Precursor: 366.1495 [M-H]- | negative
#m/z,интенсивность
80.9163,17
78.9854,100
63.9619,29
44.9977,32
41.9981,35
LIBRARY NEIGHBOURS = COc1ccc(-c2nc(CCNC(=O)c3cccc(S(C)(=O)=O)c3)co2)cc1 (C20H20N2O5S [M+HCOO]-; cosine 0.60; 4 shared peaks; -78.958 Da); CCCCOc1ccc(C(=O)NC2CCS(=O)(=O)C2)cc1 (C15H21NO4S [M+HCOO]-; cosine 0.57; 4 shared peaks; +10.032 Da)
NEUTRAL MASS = 367.1566
CANDIDATE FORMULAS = C17H25N3O4S (+0.5 ppm), C20H22ClN5 (+1.1 ppm), C11H26N7O3PS (+3.4 ppm); 36 CHNOPSFCl formulas within 5 ppm
FORMULA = C17H25N3O4S
FRAGMENTS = 78.9854 CH3O2S-; 63.9619 O2S-; 41.9981 CNO-
DIAGNOSTIC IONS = 41.9981 = cyanate
SMILES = CC(C)CNC(=O)C1CCN(C(=O)c2ccc(S(C)(=O)=O)nc2)CC1
INSTRUMENT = Orbitrap ID-X
COLLISION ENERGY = NCE 60
